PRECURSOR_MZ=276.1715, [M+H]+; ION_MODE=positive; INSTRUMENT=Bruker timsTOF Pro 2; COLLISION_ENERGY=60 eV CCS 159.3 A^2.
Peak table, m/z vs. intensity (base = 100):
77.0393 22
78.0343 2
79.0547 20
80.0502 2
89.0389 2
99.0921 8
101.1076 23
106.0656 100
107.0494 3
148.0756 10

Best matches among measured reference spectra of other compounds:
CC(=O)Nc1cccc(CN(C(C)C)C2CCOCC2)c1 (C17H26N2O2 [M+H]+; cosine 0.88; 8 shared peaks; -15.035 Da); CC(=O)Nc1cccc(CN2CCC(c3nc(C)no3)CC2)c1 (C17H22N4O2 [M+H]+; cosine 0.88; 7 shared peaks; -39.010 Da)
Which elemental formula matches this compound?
C15H21N3O2
Q: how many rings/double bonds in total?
7
Output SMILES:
CC(=O)Nc1cccc(CC(=O)N2CCN(C)CC2)c1
